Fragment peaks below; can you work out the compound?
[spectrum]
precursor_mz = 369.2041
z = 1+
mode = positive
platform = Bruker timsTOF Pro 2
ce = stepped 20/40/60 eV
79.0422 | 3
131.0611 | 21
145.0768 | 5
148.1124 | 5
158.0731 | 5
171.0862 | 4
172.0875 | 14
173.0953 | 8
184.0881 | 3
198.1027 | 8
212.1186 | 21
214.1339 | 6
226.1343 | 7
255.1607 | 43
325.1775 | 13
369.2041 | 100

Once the [M+H]+ adduct is accounted for, M = 369.2041 - 1.0073 = 368.1968 Da.
53 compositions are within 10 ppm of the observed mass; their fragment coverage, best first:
C19H24N6O2 +2.0 ppm, 100%
C10H26FN10O2P +1.7 ppm, 87%
C21H30F2OS -4.7 ppm, 79%
C19H24N6O2 accounts for the largest share of fragment intensity and is selected (+2.0 ppm, RDBE 11).
With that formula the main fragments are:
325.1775 C17H21N6O+, loss of C2H4O
255.1607 C15H19N4+, loss of C4H6N2O2
226.1343 C14H16N3+, loss of C5H9N3O2
214.1339 C13H16N3+, loss of C6H9N3O2
212.1186 C13H14N3+, loss of C6H11N3O2
198.1027 C12H12N3+, loss of C7H13N3O2
172.0875 C10H10N3+, loss of C9H15N3O2
158.0731 C9H8N3+, loss of C10H17N3O2
145.0768 C9H9N2+, loss of C10H16N4O2
Assign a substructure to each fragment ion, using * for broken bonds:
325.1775 *c1noc(CN2Cc3cnn(-c4ccncc4)c3CC(C)(C)C2)n1
255.1607 *CN1Cc2cnn(-c3ccncc3)c2CC(C)(C)C1
226.1343 *Cc1cnn(-c2ccncc2)c1CC(C)(C)C*
198.1027 *c1cnn(-c2ccncc2)c1CC(*)(C)C
Formula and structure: C19H24N6O2; COCc1noc(CN2Cc3cnn(-c4ccncc4)c3CC(C)(C)C2)n1
